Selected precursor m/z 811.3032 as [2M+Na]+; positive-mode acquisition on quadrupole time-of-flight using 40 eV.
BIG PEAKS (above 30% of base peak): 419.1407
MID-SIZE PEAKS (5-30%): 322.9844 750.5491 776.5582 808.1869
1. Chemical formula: C22H23ClN4O
